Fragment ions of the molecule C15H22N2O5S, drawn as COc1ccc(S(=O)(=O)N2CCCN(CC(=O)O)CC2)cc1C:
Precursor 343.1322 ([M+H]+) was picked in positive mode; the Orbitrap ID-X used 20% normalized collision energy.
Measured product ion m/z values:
strong (30-100%):
297.127 [C14H21N2O3S+] 343.132 [C15H23N2O5S+]
medium (5-30%):
112.100 [C6H12N2+] 113.107 [C6H13N2+] 185.027 [C8H9O3S+] 221.059 [C7H13N2O4S+]
weak (0-5%):
157.097 [C7H13N2O2+]
